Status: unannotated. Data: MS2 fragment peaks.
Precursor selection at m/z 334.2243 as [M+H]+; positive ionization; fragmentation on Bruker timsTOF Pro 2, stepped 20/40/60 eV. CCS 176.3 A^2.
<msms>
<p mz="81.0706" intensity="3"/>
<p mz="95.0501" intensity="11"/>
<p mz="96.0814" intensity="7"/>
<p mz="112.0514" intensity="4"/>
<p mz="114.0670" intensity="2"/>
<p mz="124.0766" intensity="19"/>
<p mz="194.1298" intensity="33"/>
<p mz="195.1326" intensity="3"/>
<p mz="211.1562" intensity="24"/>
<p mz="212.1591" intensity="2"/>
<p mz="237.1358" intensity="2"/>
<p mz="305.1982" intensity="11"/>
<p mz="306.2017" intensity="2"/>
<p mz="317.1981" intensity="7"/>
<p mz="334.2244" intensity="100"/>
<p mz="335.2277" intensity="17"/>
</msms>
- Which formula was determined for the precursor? C17H28N5O2+
- What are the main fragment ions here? 211.1562 C10H19N4O+, 194.1298 C10H16N3O+, 124.0766 C7H10NO+
- Looking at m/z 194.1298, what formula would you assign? C10H16N3O+
- Precursor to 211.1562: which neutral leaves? C7H9NO
- Formula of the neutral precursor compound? C17H27N5O2
- What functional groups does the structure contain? amide, secondary amine
- Structure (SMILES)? Cn1c(CC2CCCCC2NC(=O)C=C2CCNCC2)n[nH]c1=O
